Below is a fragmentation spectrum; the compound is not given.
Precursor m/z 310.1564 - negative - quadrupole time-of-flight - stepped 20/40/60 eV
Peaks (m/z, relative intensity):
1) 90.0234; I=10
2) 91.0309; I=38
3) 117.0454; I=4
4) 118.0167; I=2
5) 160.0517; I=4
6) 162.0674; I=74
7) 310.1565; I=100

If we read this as [M-H]-, the neutral should be 310.1564 + 1.0073 = 311.1637 Da.
Accurate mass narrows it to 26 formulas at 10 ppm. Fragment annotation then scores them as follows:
C18H21N3O2 +1.0 ppm, 100%
C11H21N9S -1.2 ppm, 100%
C13H22ClN7 +3.7 ppm, 100%
Equal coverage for C18H21N3O2 and C11H21N9S in the MS/MS; the formula we report is C18H21N3O2 (+1.0 ppm, RDBE 10).
Subformula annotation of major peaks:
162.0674 C8H8N3O-, loss of C10H12O
160.0517 C8H6N3O-, loss of C10H14O
117.0454 C7H5N2-, loss of C11H15NO2
91.0309 C5H3N2-, loss of C13H17NO2
90.0234 C5H2N2-, loss of C13H18NO2
Substructure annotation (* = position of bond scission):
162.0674 *N(CC)C(=O)c1cc(C#N)c[nH]1
160.0517 *N(CC)C(=O)c1cc(C#N)c[nH]1
91.0309 *c1cc(C#N)c[nH]1
90.0234 *c1cc(C#N)c[nH]1
Confirmed: CCN(C(=O)c1cc(C#N)c[nH]1)C(C)Cc1ccc(OC)cc1 (C18H21N3O2).
Isomers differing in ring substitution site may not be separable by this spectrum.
